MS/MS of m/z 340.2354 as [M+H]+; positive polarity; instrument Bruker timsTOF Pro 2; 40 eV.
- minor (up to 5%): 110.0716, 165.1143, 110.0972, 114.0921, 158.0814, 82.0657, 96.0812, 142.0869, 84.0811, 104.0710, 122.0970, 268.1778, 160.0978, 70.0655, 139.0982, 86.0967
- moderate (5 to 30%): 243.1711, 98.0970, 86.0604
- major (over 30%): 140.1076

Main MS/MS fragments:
243.1711 C12H23N2O3+, 140.1076 C8H14NO+, 98.0970 C6H12N+
Label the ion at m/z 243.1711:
C12H23N2O3+
Q: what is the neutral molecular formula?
C16H29N5O3
Contained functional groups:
amide; tertiary amine; morpholine
Which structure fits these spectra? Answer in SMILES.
CCn1ncnc1CN1CC(COCC(=O)N(C)C)OC(C)(C)C1
